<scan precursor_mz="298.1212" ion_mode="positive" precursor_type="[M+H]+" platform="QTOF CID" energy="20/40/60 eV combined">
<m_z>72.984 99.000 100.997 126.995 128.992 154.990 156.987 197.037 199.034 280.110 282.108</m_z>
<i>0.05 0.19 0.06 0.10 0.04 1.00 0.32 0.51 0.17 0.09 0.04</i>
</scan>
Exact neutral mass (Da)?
297.1132
Precursor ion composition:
C15H21ClNO3+
What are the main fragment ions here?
280.110 C15H19ClNO2+, 197.037 C10H10ClO2+, 154.990 C7H4ClO2+, 126.995 C6H4ClO+, 99.000 C5H4Cl+
Which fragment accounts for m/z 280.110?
C15H19ClNO2+
Deduce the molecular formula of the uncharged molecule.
C15H20ClNO3
rdbe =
6
What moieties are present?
amide, alcohol, benzene ring, aryl chloride
Assigned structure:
CC(C)Oc1ccc(C(=O)NC2CC(C)(O)C2)c(Cl)c1
